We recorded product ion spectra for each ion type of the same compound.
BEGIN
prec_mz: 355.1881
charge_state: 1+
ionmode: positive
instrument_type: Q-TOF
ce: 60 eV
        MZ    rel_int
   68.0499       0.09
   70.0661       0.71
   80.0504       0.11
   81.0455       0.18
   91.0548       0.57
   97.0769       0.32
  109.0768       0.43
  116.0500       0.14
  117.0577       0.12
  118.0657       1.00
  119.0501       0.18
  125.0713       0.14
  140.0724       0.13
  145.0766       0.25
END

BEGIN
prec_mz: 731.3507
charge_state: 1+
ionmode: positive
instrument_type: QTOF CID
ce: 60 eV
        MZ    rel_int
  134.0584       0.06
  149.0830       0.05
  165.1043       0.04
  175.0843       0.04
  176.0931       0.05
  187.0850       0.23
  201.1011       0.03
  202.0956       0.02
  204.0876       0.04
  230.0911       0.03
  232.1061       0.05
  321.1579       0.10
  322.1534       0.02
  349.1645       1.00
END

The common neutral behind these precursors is 354.1808 from 355.1881 as [M+H]+, 354.1807 from 731.3507 as [2M+Na]+.
Q: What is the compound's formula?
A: C18H22N6O2
Q: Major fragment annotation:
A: from the [M+H]+ precursor, 118.0657 C8H8N+; 109.0768 C6H9N2+; 97.0769 C5H9N2+; 91.0548 C7H7+; 70.0661 C4H8N+
Q: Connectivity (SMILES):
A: O=C(Cn1nnc(-c2ccc(C)cc2)n1)N1CCCC1C(=O)NC1CC1
